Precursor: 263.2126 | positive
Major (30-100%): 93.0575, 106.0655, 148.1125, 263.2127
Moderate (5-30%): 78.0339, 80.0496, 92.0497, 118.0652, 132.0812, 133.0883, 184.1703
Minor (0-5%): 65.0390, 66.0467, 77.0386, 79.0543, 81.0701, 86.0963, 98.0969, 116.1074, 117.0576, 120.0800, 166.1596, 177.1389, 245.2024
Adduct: [M+H]+
Candidate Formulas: C13H27FN2O2 (-1.3 ppm), C16H26N2O (+3.1 ppm), C14H31O2P (-3.2 ppm), C13H30N2OS (-9.8 ppm); 6 CHNOPSFCl formulas within 10 ppm
Formula: C16H26N2O
Groups: alcohol, secondary amine, pyridine
Smiles: CC(C)CC(NCC1CCCC1O)c1ccccn1
Name: 2-({[3-methyl-1-(pyridin-2-yl)butyl]amino}methyl)cyclopentan-1-ol
Instrument: Bruker timsTOF Pro 2
Collision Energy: 20/40/60 eV combined
Ccs: 165.9
